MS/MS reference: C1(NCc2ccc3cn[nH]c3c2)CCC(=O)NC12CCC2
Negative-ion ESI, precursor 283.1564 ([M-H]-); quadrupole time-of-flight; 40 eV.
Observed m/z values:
110.0615	40
125.0723	24
130.0539	100
131.0616	22
144.0574	62
196.0883	18
255.1259	30
283.1571	16
